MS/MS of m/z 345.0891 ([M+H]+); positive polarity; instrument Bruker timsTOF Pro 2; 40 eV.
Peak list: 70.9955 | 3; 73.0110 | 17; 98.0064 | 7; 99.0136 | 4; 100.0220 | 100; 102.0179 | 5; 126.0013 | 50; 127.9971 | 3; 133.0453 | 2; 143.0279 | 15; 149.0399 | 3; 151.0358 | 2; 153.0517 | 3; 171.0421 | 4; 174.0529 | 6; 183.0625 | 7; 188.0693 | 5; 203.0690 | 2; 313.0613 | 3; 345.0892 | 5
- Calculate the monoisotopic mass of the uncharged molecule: 344.0806
- What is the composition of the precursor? C15H16F3N2O2S+
- Write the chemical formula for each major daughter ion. 174.0529 C8H7F3N+; 143.0279 C5H7N2OS+; 126.0013 C5H4NOS+; 100.0220 C4H6NS+; 98.0064 C4H4NS+
- Formula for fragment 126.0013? C5H4NOS+
- Precursor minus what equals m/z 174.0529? C7H9NO2S
- Proposed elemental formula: C15H15F3N2O2S
- RDB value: 8
- Which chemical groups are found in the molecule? amide; methoxy; benzene ring; thiazole; trifluoromethyl
- Structure, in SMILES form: C(OC)C(NC(=O)c1scnc1C)c1cccc(C(F)(F)F)c1
